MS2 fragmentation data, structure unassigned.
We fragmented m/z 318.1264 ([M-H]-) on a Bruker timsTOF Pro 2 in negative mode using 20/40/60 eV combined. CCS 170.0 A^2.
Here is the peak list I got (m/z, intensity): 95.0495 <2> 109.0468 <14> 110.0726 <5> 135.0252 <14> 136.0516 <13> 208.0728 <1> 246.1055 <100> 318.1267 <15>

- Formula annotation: C16H18FN3O3
- Exam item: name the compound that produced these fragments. 3-{4-[2-(3-fluorophenyl)acetamido]-3,5-dimethyl-1H-pyrazol-1-yl}propanoic acid
- Assigned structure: Cc1nn(CCC(=O)O)c(C)c1NC(=O)Cc1cccc(F)c1
